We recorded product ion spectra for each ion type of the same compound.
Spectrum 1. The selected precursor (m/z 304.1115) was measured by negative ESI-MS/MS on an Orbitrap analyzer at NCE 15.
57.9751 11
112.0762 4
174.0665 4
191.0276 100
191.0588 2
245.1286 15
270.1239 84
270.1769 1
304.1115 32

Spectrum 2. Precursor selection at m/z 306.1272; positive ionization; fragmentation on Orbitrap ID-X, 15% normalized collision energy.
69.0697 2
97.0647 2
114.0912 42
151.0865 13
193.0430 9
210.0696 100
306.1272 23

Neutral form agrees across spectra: 305.1188 from 304.1115 as [M-H]-, 305.1199 from 306.1272 as [M+H]+.
Which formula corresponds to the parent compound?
C15H19N3O2S
Interpreted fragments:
from the [M+H]+ precursor, 210.0696 C9H12N3OS+; 193.0430 C9H9N2OS+; 151.0865 C8H11N2O+; 114.0912 C6H12NO+
Structure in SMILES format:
CC(=O)Nc1ccc(NC(=S)NC(=O)C2CCCC2)cc1
